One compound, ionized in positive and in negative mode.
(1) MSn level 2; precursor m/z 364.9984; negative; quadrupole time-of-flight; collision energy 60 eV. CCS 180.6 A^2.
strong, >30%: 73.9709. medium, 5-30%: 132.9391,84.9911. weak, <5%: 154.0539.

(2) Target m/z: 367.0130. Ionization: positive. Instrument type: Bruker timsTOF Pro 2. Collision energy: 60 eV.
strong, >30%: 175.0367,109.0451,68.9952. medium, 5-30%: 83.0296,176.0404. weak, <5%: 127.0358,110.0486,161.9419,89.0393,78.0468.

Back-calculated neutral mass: 366.0057 from 364.9984 as [M-H]-; 366.0057 from 367.0130 as [M+H]+.
Question: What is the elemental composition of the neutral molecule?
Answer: C13H10ClF3N2O3S
Question: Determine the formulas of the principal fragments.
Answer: from the [M+H]+ precursor, 175.0367 C8H6F3O+, 127.0358 C7H5F2+, 68.9952 CF3+
Question: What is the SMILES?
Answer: O(c1ccc(CN(C)C(=O)c2snc(O)c2Cl)cc1)C(F)(F)F
